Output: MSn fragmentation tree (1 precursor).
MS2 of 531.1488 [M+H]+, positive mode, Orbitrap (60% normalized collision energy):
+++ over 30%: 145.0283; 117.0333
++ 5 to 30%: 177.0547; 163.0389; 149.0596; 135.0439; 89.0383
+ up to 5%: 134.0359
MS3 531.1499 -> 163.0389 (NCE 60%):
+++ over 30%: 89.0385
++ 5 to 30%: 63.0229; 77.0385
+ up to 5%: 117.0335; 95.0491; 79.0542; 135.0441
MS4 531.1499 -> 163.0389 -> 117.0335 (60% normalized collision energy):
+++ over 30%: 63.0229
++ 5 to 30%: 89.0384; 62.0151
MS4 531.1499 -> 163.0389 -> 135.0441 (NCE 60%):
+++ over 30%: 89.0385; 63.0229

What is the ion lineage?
C26H27O12+ -(C17H20O9)-> C9H7O3+ -(CH2O2)-> C8H5O+
C26H27O12+ -(C17H20O9)-> C9H7O3+ -(CO)-> C8H7O2+
FORMULA: C26H26O12
CLASS: Organic oxygen compounds > Organooxygen compounds > Alcohols and polyols
SMILES: COc1ccc(C=CC(=O)OC2C(O)CC(O)(C(=O)O)CC2OC(=O)C=Cc2ccc(O)c(O)c2)cc1O
